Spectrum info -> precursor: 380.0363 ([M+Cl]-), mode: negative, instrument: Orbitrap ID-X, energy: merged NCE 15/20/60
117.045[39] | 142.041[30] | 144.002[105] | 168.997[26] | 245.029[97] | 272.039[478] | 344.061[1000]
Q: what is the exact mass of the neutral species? 345.0680
Which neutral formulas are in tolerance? C11H14F3NO8 (-0.7 ppm), C11H13F5N3O2P (+1.0 ppm), C15H9F2N5O3 (-1.3 ppm), C17H13ClFN3O2 (-3.3 ppm), C18H11N5OS (-4.4 ppm); 48 CHNOPSFCl formulas within 5 ppm
Elemental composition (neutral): C17H13ClFN3O2
Which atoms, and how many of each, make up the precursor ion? C17H13Cl2FN3O2-
MS2 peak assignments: 344.061 C17H12ClFN3O2-; 272.039 C14H8ClFN3-; 144.002 C6H4ClFN-; 142.041 C8H4N3-
Which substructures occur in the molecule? ester, aniline nitrogen, benzene ring, pyrimidine, aryl fluoride, aryl chloride
In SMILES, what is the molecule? CCOC(=O)c1nc(Nc2ccc(F)c(Cl)c2)c2ccccc2n1
Compound: ethyl 4-[(3-chloro-4-fluorophenyl)amino]quinazoline-2-carboxylate
